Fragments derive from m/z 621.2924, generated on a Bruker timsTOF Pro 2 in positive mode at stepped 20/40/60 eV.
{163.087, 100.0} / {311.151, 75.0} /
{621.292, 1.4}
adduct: [2M+H]+
neutral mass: 310.1430
formula: C17H18N4O2
fragments: 311.151 C17H19N4O2+, 163.087 C9H11N2O+
smiles: O=C1NCc2ccc(NC(=O)c3n[nH]c4c3CCCCC4)cc21
name: N-(3-oxo-2,3-dihydro-1H-isoindol-5-yl)-1H,4H,5H,6H,7H,8H-cyclohepta[c]pyrazole-3-carboxamide
